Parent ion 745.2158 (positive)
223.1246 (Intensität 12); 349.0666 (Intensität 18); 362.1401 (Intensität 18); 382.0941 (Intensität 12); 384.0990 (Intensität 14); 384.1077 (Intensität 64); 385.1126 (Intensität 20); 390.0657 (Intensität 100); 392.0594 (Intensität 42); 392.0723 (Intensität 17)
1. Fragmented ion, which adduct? [2M+Na]+
2. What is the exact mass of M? 361.1130
3. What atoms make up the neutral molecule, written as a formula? C14H23N3O4S2
4. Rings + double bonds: 5
5. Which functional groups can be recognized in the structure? amide, sulfonamide, thiazole
6. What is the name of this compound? N-{5-[(4-propoxyazepan-1-yl)sulfonyl]-1,3-thiazol-2-yl}acetamide
7. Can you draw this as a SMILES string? CCCOC1CCCN(S(=O)(=O)c2cnc(NC(C)=O)s2)CC1
8. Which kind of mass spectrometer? Bruker timsTOF Pro 2
9. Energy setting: stepped 20/40/60 eV
10. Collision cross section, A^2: 261.3
